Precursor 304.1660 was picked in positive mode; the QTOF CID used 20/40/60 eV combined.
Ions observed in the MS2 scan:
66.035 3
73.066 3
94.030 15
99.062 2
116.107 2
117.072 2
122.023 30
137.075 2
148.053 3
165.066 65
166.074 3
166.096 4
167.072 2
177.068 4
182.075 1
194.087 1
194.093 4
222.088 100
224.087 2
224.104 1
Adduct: [M+H]+
Formula: C16H21N3O3
Smiles: O=C1CN(C(=O)c2ccnc(OC3CCCCC3)c2)CCN1
